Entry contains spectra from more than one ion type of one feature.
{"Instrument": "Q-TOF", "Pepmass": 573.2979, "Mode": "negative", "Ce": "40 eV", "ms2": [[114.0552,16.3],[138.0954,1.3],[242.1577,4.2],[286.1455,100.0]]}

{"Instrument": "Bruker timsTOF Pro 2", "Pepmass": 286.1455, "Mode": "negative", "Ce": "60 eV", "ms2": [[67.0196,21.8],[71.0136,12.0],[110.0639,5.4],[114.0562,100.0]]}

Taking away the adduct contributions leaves 287.1526 from 573.2979 as [2M-H]-; 287.1528 from 286.1455 as [M-H]-.
{"formula": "C17H21NO3", "fragments": "from the [M-H]- precursor, 114.0562 C5H8NO2-; 71.0136 C3H3O2-; 67.0196 C4H3O-", "smiles": "O=C(CC1CC(c2ccccc2)C1)NC1CC(C(=O)O)C1"}
